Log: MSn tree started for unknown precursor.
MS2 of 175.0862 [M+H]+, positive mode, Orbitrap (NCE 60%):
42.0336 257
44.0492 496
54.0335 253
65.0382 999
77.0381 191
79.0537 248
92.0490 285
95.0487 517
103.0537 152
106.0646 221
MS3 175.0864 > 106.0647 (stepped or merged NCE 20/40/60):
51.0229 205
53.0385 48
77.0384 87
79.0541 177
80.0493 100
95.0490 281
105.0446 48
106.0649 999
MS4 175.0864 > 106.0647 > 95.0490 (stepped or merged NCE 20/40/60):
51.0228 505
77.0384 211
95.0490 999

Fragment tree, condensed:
C10H11N2O+ -(C3H3NO)-> C7H8N+
Best-fit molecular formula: C10H10N2O
Based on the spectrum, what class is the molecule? Pyrazolines
Biosynthetic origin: Alkaloids / Anthranilic acid alkaloids
Best-matching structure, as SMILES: CC1=NN(c2ccccc2)C(=O)C1
Molecule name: edaravone
It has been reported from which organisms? Homo sapiens
